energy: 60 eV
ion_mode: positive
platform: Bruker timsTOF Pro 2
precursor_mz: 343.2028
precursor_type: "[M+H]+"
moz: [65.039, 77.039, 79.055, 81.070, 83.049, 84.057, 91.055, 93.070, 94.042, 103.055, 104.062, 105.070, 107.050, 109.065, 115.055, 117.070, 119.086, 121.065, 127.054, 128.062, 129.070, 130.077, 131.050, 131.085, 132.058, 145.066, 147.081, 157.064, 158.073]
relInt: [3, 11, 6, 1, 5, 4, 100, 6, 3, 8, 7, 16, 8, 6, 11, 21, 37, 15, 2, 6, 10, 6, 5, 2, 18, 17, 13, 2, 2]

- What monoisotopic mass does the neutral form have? 342.1943
- what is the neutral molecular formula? C20H26N2O3
- Determine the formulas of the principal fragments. 147.081 C10H11O+, 145.066 C10H9O+, 132.058 C9H8O+, 121.065 C8H9O+, 119.086 C9H11+, 117.070 C9H9+, 105.070 C8H9+, 91.055 C7H7+
- Characteristic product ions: 91.055 = benzyl/tropylium; 77.039 = phenyl
- Give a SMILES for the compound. c1ccc(OCC2CCCO2)c(CNCc2noc3c2CCCC3)c1
- Name: ({2-[(oxolan-2-yl)methoxy]phenyl}methyl)[(4,5,6,7-tetrahydro-1,2-benzoxazol-3-yl)methyl]amine
